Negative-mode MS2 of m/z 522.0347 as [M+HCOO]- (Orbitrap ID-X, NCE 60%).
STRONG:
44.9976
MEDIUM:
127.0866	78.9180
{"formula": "C20H20BrN3O4S", "precursor_ion": "C21H21BrN3O6S-", "class": "Benzothiazines", "smiles": "NC(=O)C1CCN(C(=O)CN2c3ccc(Br)cc3-c3ccccc3S2(=O)=O)CC1", "name": "1-[(9-BROMO-5,5-DIOXIDO-6H-DIBENZO[C,E][1,2]THIAZIN-6-YL)ACETYL]-4-PIPERIDINECARBOXAMIDE"}
